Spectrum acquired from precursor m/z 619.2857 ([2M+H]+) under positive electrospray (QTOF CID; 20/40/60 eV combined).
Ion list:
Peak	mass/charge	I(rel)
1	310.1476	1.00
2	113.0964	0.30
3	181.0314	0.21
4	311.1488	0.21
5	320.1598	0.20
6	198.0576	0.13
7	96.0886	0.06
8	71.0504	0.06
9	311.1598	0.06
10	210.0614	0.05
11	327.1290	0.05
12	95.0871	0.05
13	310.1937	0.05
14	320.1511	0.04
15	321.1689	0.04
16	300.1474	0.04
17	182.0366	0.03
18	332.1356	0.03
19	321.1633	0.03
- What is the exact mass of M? 309.1399
- What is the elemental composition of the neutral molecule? C16H23NO3S
- Assigned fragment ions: 310.1476 C16H24NO3S+; 181.0314 C9H9O2S+; 113.0964 C7H13O+
- What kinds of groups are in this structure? sulfonamide, benzene ring
- 2D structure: CC(NS(=O)(=O)c1ccc2c(c1)CCC2)C1CCCOC1
- Title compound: N-[1-(oxan-3-yl)ethyl]-2,3-dihydro-1H-indene-5-sulfonamide
